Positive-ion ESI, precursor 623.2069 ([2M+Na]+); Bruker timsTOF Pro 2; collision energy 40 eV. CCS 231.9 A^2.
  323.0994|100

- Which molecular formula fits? C14H15F3N2O2
